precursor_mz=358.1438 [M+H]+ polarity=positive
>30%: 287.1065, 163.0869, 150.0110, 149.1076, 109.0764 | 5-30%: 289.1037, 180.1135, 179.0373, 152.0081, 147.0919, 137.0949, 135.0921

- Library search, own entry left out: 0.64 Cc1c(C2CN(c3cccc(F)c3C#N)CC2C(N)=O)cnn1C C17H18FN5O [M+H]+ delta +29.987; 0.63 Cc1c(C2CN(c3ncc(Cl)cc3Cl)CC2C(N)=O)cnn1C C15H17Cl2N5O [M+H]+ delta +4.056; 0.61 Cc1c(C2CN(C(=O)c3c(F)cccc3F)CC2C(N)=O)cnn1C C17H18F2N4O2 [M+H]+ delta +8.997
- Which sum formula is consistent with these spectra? C18H20ClN5O
- Which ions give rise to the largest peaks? 287.1065 C15H16ClN4+; 180.1135 C9H14N3O+; 179.0373 C9H8ClN2+; 163.0869 C9H11N2O+; 150.0110 C8H5ClN+; 149.1076 C9H13N2+; 135.0921 C8H11N2+; 109.0764 C6H9N2+
- Proposed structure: Cc1c(C2CN(Cc3ccc(Cl)cc3C#N)CC2C(N)=O)cnn1C
- Compound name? (3R,4S)-1-[(4-chloro-2-cyanophenyl)methyl]-4-(1,5-dimethyl-1H-pyrazol-4-yl)pyrrolidine-3-carboxamide
- Instrument: Bruker timsTOF Pro 2
- Collision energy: 40 eV
- Collision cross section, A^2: 188.4
